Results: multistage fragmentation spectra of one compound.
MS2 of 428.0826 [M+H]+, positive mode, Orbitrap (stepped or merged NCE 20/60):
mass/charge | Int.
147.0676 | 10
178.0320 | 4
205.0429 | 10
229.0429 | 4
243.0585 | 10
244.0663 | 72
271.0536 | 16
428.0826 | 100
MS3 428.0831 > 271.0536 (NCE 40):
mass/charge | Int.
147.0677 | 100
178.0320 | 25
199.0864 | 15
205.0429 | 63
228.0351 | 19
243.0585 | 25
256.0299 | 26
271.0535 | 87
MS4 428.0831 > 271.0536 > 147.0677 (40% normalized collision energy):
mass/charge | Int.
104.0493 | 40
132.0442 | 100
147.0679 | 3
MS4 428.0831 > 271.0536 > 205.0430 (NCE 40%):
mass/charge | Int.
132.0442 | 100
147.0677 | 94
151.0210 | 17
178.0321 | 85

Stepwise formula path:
C21H19ClN3O3S+ -(C7H8ClNO)-> C14H11N2O2S+ -(C5H2NOS)-> C9H9NO+
- Anyone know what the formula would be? C21H18ClN3O3S
- Resolved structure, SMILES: Clc1cc(NC(=O)Cc2csc3nc(-c4ccc(OC)cc4)cn23)ccc1OC
